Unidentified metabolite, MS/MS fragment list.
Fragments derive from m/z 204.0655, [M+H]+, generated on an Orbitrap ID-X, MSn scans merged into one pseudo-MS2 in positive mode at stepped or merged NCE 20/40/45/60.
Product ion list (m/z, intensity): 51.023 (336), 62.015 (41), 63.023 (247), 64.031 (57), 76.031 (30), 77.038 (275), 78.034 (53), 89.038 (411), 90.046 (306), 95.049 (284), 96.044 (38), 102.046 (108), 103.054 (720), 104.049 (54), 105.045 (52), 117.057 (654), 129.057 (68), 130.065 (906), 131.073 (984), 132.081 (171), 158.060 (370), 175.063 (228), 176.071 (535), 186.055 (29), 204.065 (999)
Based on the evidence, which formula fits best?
C11H9NO3
Functional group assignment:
carboxylic acid, pyridine, furan
What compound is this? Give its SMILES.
Cc1nc(-c2ccco2)ccc1C(=O)O
